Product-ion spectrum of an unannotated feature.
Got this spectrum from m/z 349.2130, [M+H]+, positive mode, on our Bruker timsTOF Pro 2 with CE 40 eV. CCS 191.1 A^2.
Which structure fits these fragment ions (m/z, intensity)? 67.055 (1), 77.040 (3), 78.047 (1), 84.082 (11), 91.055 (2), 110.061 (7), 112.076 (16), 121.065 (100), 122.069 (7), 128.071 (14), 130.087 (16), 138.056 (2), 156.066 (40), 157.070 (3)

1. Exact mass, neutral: 348.2049
2. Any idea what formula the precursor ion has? C19H29N2O4+
3. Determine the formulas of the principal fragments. 156.066 C7H10NO3+; 130.087 C6H12NO2+; 128.071 C6H10NO2+; 121.065 C8H9O+; 112.076 C6H10NO+; 110.061 C6H8NO+; 84.082 C5H10N+; 77.040 C6H5+
4. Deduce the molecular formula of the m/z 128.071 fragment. C6H10NO2+
5. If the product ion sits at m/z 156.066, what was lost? C12H19NO
6. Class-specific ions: 121.065 = methoxybenzyl, 84.082 = tetrahydropyridinium (piperidine type), 77.040 = phenyl
7. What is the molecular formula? C19H28N2O4
8. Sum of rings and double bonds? 7
9. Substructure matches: ester; methoxy; urea; benzene ring; piperidine
10. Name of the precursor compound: tert-butyl 1-{[(4-methoxyphenyl)methyl]carbamoyl}piperidine-4-carboxylate
11. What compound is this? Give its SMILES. O(C)c1ccc(CNC(=O)N2CCC(C(=O)OC(C)(C)C)CC2)cc1
